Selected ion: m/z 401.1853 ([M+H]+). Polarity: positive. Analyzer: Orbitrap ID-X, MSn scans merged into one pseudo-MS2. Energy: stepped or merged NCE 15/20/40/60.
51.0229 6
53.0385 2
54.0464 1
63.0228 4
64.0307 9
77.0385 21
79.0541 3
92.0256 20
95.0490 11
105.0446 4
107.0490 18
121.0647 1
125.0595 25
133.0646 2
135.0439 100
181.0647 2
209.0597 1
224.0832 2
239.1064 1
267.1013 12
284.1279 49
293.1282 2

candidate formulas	C13H24F4N8S (-0.1 ppm), C16H34FN2O2PS2 (-0.8 ppm), C25H24N2O3 (-1.7 ppm); 55 CHNOPSFCl formulas within 5 ppm
formula	C25H24N2O3
smiles	COc1ccc(C(CNC(=O)c2cccc(OC)c2)c2c[nH]c3ccccc23)cc1
